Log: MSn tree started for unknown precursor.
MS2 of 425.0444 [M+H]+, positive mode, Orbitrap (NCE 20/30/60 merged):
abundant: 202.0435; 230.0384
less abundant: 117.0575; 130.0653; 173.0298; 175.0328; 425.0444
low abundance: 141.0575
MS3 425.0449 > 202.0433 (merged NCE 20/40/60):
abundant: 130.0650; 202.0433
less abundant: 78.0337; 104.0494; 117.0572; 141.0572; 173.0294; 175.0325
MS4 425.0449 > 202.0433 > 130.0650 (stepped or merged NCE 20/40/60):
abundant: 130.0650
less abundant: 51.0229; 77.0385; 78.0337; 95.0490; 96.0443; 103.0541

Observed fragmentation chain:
C18H13ClF3N4OS+ -(C8H5ClF3NO)-> C10H8N3S+
Formula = C18H12ClF3N4OS
Smiles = N(C(=O)CSc1ccc(-c2ccccn2)nn1)c1cc(C(F)(F)F)ccc1Cl
